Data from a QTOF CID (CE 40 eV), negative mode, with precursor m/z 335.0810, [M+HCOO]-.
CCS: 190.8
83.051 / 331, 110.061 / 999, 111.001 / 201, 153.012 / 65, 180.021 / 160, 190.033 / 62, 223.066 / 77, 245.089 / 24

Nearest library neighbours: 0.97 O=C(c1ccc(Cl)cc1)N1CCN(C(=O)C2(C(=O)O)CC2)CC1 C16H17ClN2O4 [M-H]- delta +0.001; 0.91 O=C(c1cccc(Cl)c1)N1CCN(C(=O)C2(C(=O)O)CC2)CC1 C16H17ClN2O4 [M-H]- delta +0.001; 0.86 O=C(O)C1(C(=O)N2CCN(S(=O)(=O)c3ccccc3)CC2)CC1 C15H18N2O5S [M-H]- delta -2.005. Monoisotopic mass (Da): 290.0837. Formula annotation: C13H14N4O2S. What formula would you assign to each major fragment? 111.001 C4H3N2S-, 110.061 C6H8NO-, 83.051 C5H7O-. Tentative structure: O=C(O)C1CCCN(c2nnc(-c3ccccn3)s2)C1.
